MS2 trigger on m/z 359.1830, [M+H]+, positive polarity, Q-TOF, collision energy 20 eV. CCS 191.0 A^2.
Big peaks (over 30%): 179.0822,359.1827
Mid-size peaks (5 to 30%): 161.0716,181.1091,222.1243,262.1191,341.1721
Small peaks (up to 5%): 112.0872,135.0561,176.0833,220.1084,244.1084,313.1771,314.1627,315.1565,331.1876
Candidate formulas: C14H31FN2O3S2 (-0.8 ppm), C17H27F5S (+1.0 ppm), C17H22N6O3 (+1.1 ppm), C12H22F4N6O2 (+4.7 ppm); 65 CHNOPSFCl formulas within 10 ppm. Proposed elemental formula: C17H22N6O3. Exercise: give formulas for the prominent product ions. 341.1721 C17H21N6O2+; 262.1191 C13H16N3O3+; 179.0822 C9H11N2O2+. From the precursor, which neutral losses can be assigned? H2O (water) to 341.1721. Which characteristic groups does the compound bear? amide, lactam, piperazine, pyrazole. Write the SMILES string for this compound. CC1Cc2c(C(=O)N3CCN(c4cnn(C)c4)C(=O)C3)n[nH]c2C(C)O1.
